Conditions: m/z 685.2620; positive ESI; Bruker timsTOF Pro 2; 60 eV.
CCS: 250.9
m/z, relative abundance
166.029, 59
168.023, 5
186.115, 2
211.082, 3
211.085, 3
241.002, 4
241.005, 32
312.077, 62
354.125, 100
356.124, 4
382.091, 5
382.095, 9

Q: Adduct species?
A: [2M+Na]+
Q: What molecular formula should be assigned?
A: C17H21N3O2S
Q: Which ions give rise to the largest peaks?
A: 354.125 C17H21N3NaO2S+; 211.085 C11H12N2NaO+; 166.029 C6H9NNaOS+
Q: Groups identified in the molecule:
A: amide, thioether, benzene ring, pyrrolidine, pyrimidine
Q: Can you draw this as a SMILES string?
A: CC(C)n1c(SCC(=O)N2CCCC2)nc2ccccc2c1=O
